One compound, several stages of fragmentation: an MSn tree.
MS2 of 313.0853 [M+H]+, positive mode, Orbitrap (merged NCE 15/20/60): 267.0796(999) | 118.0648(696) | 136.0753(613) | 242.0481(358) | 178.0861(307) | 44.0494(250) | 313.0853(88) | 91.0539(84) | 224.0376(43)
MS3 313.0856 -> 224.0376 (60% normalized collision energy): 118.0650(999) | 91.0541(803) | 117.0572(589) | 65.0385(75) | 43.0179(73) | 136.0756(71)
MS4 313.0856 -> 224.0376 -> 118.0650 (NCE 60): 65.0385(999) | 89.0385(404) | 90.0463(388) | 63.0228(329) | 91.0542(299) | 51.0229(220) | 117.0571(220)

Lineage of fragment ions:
C13H17N2O5S+ -(C3H7NO2)-> C10H10NO3S+ -(C2H2O3S)-> C8H8N+
Question: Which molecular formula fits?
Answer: C13H16N2O5S
Question: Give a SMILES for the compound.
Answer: CC(=O)N1CCc2ccc(S(=O)(=O)N(C)CC(=O)O)cc21
